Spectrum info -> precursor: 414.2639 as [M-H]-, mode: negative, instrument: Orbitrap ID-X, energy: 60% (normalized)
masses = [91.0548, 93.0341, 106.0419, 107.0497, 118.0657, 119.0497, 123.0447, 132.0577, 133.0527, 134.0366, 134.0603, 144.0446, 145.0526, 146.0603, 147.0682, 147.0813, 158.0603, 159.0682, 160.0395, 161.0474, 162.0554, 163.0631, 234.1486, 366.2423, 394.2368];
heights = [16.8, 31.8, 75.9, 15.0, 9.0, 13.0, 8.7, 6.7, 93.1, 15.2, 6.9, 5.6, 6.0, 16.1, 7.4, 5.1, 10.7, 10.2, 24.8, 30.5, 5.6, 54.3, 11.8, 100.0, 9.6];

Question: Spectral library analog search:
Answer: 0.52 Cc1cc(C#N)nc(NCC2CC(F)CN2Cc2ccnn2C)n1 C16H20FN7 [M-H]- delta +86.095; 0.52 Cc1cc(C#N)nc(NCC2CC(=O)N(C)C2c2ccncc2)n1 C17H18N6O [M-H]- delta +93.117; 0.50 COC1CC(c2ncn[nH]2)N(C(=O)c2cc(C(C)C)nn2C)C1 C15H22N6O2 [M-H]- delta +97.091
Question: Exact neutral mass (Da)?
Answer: 415.2723
Question: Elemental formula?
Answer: C25H37NO4
Question: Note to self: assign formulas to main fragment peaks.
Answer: 366.2423 C24H32NO2-; 163.0631 C9H9NO2-; 146.0603 C9H8NO-; 134.0366 C8H6O2-; 133.0527 C8H7NO-; 106.0419 C7H6O-; 93.0341 C6H5O-; 91.0548 C7H7-
Question: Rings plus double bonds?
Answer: 8
Question: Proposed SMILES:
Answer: OCc1cc(C(O)CNCCCCCCOCCCCc2ccccc2)ccc1O
Question: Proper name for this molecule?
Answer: salmeterol
